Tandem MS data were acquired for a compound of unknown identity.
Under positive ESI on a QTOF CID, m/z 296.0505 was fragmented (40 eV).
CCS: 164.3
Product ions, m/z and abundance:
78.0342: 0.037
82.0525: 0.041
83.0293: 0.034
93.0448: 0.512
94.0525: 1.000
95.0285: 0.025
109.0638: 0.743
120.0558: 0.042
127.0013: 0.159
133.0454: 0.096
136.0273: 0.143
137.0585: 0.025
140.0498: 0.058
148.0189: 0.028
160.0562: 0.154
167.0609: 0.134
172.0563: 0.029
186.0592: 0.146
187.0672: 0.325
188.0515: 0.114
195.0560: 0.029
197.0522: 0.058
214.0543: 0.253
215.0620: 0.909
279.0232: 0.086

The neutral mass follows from [M+H]+ as 296.0505 - 1.0073 = 295.0432 Da.
Formula: C12H10FN3O3S, +1.8 ppm, RDBE 9 (one of 58 candidates at 10 ppm).
Going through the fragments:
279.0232 C12H8FN2O3S+, loss of ammonia (H3N)
120.0558 C6H6N3+, loss of C6H5FO3S
94.0525 C5H6N2+, loss of C7H5FNO3S
93.0448 C5H5N2+, loss of C7H6FNO3S
78.0342 C5H4N+, loss of C7H7FN2O3S
Putative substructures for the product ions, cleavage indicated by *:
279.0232 *C(=O)c1ccncc1NS(=O)(=O)c1ccc(F)cc1
94.0525 *Nc1cnccc1*
93.0448 *Nc1cnccc1*
78.0342 *c1ccncc1*
Note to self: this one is NC(=O)c1ccncc1NS(=O)(=O)c1ccc(F)cc1, C12H10FN3O3S.
